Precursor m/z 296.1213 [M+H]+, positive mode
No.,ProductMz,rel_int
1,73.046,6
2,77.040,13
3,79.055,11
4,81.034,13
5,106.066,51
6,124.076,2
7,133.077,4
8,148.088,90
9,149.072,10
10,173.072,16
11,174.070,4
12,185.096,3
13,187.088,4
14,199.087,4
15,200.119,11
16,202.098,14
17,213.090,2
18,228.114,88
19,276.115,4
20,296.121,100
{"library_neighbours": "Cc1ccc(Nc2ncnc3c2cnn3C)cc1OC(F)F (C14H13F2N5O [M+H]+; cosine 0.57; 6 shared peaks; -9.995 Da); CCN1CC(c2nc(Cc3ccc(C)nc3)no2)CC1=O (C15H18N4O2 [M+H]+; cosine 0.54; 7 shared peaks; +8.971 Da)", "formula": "C14H15F2N3O2", "groups": "pyridine", "smiles": "CCc1ccnc(-c2noc(C3CC(OC(F)F)C3)n2)c1", "instrument": "Bruker timsTOF Pro 2", "collision_energy": "stepped 20/40/60 eV", "ccs": "171.0"}
